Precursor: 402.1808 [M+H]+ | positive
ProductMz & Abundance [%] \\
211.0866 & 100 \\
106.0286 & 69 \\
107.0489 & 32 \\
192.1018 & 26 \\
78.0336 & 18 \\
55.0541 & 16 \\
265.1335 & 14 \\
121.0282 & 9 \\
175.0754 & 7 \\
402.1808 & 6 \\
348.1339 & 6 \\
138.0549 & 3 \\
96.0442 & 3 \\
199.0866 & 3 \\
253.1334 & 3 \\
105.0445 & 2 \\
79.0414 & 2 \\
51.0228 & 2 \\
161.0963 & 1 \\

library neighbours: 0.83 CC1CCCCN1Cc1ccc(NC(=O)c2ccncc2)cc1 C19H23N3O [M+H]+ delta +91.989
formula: C24H23N3O3
smiles: O=C(Nc1ccc(CNC(=O)c2ccccc2OCC2CC2)cc1)c1ccncc1
instrument: Orbitrap ID-X
collision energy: stepped or merged NCE 15/20/60
